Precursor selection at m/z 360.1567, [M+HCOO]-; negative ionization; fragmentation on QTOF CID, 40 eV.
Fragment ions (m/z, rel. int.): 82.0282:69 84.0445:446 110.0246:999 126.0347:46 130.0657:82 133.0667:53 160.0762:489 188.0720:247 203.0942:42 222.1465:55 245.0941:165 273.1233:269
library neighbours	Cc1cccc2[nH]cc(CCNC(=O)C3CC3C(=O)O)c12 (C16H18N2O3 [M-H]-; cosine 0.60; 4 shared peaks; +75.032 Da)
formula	C17H21N3O3
precursor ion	C18H22N3O5-
fragments	273.1233 C15H17N2O3-; 188.0720 C11H10NO2-; 160.0762 C10H10NO-; 110.0246 C5H4NO2-; 84.0445 C4H6NO-
smiles	N#CCC1(O)CCN(C(=O)NCc2cccc3c2CCOC3)C1
name	3-(cyanomethyl)-N-[(3,4-dihydro-1H-2-benzopyran-5-yl)methyl]-3-hydroxypyrrolidine-1-carboxamide
